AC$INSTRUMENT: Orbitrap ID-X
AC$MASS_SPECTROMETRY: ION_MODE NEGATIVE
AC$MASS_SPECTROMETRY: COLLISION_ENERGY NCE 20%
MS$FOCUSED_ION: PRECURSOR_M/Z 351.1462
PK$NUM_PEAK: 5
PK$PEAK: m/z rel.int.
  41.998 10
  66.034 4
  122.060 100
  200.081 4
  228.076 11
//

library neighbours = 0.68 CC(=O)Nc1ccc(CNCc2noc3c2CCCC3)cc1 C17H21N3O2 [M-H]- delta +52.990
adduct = [M-H]-
formula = C19H20N4O3
fragments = 41.998 CNO-
groups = amide, alcohol, benzene ring, pyrazole
smiles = O=C(NCC(O)c1ccc(-n2cccn2)cc1)c1noc2c1CCCC2
